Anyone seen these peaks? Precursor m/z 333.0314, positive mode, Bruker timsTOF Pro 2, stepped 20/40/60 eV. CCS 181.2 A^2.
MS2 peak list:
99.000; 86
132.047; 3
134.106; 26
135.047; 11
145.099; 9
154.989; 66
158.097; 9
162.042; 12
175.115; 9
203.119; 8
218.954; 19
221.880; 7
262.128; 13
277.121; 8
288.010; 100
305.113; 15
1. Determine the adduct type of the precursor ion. [M+H]+
2. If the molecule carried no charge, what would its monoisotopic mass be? 332.0234
3. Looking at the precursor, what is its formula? C12H14ClN2O5S+
4. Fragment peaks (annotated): 288.010 C11H11ClNO4S+; 218.954 C7H4ClO4S+; 154.989 C7H4ClO2+
5. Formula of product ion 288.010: C11H11ClNO4S+
6. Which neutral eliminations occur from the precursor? CH3NO (formamide (or NH3 + CO)) to 288.010
7. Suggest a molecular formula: C12H13ClN2O5S
8. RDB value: 7
9. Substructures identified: carboxylic acid; amide; sulfonamide; benzene ring; pyrrolidine; aryl chloride
10. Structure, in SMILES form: NC(=O)C1CCCN1S(=O)(=O)c1ccc(C(=O)O)c(Cl)c1
